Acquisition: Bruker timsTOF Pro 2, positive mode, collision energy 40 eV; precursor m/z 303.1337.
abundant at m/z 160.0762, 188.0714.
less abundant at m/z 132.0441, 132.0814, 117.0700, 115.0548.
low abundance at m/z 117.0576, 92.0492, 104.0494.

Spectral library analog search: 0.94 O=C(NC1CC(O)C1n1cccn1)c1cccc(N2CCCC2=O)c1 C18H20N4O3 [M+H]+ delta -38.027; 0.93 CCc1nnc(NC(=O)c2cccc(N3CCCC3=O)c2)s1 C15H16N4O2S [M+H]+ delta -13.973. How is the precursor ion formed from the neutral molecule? [M+H]+. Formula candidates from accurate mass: C14H20F2N2OS (-0.1 ppm), C16H18N2O4 (-0.8 ppm), C11H18F4N2O3 (+3.5 ppm), C12H14N8O2 (+8.1 ppm); 40 CHNOPSFCl formulas within 10 ppm. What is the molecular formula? C16H18N2O4. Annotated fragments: 188.0714 C11H10NO2+; 160.0762 C10H10NO+; 132.0441 C8H6NO+. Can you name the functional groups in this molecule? ester, amide, lactam, benzene ring. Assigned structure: O=C(OCC(=O)NC1CC1)c1cccc(N2CCCC2=O)c1.
